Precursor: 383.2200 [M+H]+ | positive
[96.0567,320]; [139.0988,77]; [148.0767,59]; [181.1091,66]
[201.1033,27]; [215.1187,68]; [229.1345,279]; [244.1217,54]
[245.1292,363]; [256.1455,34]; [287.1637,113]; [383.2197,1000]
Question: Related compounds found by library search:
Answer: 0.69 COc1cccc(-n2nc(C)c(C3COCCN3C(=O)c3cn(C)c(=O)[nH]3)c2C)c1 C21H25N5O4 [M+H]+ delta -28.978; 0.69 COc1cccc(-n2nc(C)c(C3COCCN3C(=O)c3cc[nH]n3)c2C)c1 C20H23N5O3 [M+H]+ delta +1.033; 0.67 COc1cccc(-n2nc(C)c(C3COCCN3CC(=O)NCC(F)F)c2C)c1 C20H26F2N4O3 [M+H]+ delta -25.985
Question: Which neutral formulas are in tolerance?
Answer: C19H39ClOS2 (-0.9 ppm), C12H28ClFN10O (+1.9 ppm), C20H26N6O2 (+2.6 ppm), C19H36ClFO2S (+4.9 ppm), C17H30N6O2S (-6.2 ppm); 55 CHNOPSFCl formulas within 10 ppm
Question: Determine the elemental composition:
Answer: C20H26N6O2
Question: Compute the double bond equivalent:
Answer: 11
Question: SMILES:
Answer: COc1cccc(-n2nc(C)c(C3COCCN3Cc3cnn(C)n3)c2C)c1
Question: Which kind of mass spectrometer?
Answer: Bruker timsTOF Pro 2
Question: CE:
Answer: stepped 20/40/60 eV
Question: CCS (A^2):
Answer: 196.8
